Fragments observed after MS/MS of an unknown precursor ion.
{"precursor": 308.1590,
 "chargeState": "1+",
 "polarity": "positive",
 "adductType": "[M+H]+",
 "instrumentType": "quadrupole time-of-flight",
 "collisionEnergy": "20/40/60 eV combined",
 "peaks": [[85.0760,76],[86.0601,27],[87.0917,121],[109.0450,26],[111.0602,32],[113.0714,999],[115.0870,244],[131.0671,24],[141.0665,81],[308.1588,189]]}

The [M+H]+ assignment implies a neutral mass of 308.1590 - 1.0073 = 307.1517 Da.
Of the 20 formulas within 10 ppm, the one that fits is C13H20F3N3O2 (+3.1 ppm, RDBE 4).
The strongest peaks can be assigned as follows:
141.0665 C6H9N2O2+, loss of C7H12F3N
115.0870 C5H11N2O+, loss of C8H10F3NO
113.0714 C5H9N2O+, loss of C8H12F3NO
111.0602 C7H8F+, loss of C6H13F2N3O2
87.0917 C4H11N2+, loss of C9H10F3NO2
85.0760 C4H9N2+, loss of C9H12F3NO2
Give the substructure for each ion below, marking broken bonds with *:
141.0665 *C(=O)N1CCN(C)C(=O)C1
115.0870 *N1CCN(C)C(=O)C1
113.0714 *N1CCN(C)C(=O)C1
Everything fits FC(F)(F)C(NC(=O)N1CCN(C)C(=O)C1)C1CCCC1, a C13H20F3N3O2 molecule.
